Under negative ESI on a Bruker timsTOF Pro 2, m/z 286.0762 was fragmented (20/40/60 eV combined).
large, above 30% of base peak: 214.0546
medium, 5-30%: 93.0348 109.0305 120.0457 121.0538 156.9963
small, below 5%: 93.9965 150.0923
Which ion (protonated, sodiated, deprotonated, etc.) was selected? [M-H]-. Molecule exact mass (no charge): 287.0827. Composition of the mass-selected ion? C12H16NO5S-. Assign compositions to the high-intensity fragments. 214.0546 C9H12NO3S-, 156.9963 C6H5O3S-, 93.9965 CH4NO2S-, 93.0348 C6H5O-. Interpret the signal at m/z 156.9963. C6H5O3S-. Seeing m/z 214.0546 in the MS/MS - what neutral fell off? C3H4O2. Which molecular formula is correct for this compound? C12H17NO5S. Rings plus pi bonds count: 5. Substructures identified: carboxylic acid; sulfonamide; benzene ring. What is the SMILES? CCOc1cccc(S(=O)(=O)N(C)CCC(=O)O)c1.
